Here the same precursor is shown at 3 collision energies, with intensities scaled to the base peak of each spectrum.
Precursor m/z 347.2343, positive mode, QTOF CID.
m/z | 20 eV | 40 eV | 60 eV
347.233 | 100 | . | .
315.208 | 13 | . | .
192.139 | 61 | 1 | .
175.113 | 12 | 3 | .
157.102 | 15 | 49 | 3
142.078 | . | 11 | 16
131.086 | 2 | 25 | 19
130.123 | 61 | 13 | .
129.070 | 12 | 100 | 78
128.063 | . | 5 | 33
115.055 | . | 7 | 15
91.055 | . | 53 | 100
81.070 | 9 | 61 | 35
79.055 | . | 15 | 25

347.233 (C20H31N2O3+) is most intense at low collision energy but is overtaken by 91.055 (C7H7+) at high collision energy.
Adduct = [M+H]+
Fragments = 315.208 C19H27N2O2+, 192.139 C12H18NO+, 175.113 C12H15O+, 157.102 C12H13+, 142.078 C11H10+, 131.086 C10H11+, 130.123 C7H16NO+, 129.070 C10H9+
Formula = C20H30N2O3
Smiles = COCC1(CNC(=O)NCC2(c3ccccc3)CCOCC2)CCC1
Name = 3-{[1-(methoxymethyl)cyclobutyl]methyl}-1-[(4-phenyloxan-4-yl)methyl]urea
